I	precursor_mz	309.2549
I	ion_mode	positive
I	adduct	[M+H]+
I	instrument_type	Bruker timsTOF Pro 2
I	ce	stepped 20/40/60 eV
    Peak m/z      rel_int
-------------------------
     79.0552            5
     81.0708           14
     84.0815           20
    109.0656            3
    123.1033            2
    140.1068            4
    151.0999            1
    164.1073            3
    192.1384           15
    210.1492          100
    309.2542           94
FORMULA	C18H32N2O2
SMILES	C1CC(O)CCC1C(=O)N1CCCC1CN1CCCCCC1
